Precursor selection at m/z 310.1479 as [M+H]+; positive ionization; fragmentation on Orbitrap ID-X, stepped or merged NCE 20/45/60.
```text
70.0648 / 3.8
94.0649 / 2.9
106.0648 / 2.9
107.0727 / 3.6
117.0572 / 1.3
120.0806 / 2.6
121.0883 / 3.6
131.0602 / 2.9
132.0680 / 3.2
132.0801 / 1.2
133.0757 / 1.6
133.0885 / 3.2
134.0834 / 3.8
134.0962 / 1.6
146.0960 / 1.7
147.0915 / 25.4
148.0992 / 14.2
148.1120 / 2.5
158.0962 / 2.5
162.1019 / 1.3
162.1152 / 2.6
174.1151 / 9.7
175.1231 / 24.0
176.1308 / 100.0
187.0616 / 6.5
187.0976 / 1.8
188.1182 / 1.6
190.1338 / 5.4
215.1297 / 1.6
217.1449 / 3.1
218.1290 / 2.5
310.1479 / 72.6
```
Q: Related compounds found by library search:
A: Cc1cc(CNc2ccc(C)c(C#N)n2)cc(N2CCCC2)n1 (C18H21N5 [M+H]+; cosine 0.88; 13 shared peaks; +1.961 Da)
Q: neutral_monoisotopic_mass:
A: 309.1401
Q: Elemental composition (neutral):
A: C14H17F2N5O
Q: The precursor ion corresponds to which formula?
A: C14H18F2N5O+
Q: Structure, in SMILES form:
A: Cc1cc(CNc2nnc(C(F)F)o2)cc(N2CCCC2)n1
